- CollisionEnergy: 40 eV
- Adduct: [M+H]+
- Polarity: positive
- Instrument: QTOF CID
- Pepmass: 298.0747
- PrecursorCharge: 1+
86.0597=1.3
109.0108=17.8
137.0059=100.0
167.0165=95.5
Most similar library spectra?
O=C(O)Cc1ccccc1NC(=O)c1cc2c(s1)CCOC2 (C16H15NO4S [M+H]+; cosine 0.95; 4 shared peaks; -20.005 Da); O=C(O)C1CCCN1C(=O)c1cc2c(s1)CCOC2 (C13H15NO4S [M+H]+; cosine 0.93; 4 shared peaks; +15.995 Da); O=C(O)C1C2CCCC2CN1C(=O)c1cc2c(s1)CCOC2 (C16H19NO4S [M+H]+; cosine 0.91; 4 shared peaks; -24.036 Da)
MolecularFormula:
C13H15NO5S
Q: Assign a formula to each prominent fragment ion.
167.0165 C8H7O2S+, 137.0059 C7H5OS+, 109.0108 C6H5S+
Elucidated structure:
O=C(O)C1CN(C(=O)c2cc3c(s2)CCOC3)CCO1
